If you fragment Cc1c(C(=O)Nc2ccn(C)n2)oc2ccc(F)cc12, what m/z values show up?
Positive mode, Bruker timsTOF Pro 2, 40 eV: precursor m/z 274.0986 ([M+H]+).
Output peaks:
124.051	100
177.035	58
96.056	40
256.089	37
123.061	19
121.046	16
103.055	15
149.040	15
174.036	13
101.039	12
236.082	11
229.080	10
